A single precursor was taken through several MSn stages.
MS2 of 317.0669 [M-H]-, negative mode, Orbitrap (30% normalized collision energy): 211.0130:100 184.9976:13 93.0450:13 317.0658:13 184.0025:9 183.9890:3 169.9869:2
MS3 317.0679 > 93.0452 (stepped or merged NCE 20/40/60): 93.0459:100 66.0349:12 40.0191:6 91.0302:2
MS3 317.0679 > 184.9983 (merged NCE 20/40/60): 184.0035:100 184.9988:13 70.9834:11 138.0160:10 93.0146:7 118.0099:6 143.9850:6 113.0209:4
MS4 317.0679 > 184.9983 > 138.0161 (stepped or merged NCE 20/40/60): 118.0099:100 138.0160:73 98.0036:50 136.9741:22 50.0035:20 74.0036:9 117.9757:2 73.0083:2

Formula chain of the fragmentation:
C15H11F2N4S- -(C10H6F2N2S)-> C5H5N2-
C15H11F2N4S- -(C8H8N2)-> C7H3F2N2S- -(HNS)-> C7H2F2N-
1. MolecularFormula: C15H12F2N4S
2. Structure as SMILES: Fc1cc(F)c2nc(NC3CN(c4ccccn4)C3)sc2c1
